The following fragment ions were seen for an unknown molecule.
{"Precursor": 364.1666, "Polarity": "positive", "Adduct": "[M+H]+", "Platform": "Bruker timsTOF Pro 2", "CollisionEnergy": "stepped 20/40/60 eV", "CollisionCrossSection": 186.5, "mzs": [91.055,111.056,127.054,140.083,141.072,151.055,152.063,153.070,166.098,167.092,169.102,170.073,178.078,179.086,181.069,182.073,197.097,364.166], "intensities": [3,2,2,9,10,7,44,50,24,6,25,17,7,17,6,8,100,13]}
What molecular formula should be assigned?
C21H21N3O3
Tentative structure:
CC(Oc1ccc(-c2ccccc2)cc1)C(=O)NCc1nc(C2CC2)no1
